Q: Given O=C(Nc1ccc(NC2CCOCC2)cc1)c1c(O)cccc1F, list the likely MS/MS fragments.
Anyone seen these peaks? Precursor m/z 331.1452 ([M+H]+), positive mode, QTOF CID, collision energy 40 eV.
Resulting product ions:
large: [109.0763 [C6H9N2+],139.0197 [C7H4FO2+],107.0605 [C6H7N2+],108.0684 [C6H8N2+]]
medium: [247.0882 [C13H12FN2O2+],121.0764 [C7H9N2+],92.0498 [C6H6N+],67.0544 [C5H7+],85.0652 [C5H9O+]]
small: [165.1030,135.0567,65.0394,229.0792 [C13H10FN2O+]]
